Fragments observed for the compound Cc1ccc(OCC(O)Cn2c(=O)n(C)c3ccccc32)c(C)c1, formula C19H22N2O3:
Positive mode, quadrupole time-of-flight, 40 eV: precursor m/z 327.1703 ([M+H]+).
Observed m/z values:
133.077	14
133.102	5
148.064	9
149.071	13
161.072	100
187.088	8
205.098	15
